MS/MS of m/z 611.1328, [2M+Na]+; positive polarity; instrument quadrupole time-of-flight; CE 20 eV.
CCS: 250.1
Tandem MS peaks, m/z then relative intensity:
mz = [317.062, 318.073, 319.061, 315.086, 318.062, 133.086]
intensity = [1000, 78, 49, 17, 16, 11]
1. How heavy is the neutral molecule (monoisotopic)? 294.0726
2. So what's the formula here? C15H15FO3S
3. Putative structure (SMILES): Cc1cc(F)ccc1COc1ccc(S(C)(=O)=O)cc1
